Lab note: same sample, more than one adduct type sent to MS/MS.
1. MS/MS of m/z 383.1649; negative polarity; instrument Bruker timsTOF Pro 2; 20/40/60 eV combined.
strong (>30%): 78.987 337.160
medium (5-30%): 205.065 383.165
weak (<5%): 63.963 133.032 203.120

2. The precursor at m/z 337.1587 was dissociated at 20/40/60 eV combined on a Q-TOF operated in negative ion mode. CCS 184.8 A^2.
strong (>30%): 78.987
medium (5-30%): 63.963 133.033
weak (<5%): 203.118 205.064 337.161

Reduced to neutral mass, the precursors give 338.1667 from 383.1649 as [M+HCOO]-, 338.1660 from 337.1587 as [M-H]-.
Formula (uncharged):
C17H26N2O3S
Interpreted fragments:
from the [M-H]- precursor, 205.064 C7H13N2O3S-; 133.033 C5H9O2S-; 78.987 CH3O2S-; 63.963 O2S-
Structure, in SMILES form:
CC(NC(=O)NCC1(S(C)(=O)=O)CCC1)C(C)c1ccccc1
